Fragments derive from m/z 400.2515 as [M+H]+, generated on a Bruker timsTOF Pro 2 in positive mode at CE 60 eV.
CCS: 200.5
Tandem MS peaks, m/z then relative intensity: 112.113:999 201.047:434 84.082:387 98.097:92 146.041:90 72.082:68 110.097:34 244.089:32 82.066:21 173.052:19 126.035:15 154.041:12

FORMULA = C22H30FN5O
SMILES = C(=O)(c1ccc(-c2cncnc2)cc1F)N(CCN(C)C)CC1CCCN1CC
NAME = N-[2-(dimethylamino)ethyl]-N-[(1-ethylpyrrolidin-2-yl)methyl]-2-fluoro-4-(pyrimidin-5-yl)benzamide
